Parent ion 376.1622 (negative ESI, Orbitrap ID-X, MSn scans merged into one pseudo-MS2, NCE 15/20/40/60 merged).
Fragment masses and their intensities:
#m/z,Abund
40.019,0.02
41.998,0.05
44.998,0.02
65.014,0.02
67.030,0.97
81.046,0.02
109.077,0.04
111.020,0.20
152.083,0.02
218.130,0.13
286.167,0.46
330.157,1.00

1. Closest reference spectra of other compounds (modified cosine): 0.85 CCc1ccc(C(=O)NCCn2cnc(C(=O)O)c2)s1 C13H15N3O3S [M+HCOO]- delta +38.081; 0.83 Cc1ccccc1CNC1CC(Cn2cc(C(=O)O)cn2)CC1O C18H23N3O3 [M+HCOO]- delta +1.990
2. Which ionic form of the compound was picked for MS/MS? [M+HCOO]-
3. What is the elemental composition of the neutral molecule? C16H21N5O3
4. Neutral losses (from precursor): CH2O2 (formic acid from the adduct) to 330.157
5. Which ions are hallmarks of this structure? 41.998 = cyanate
6. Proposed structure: CCCc1cc(C(=O)N2CCC(n3cc(C(=O)O)cn3)CC2)n[nH]1
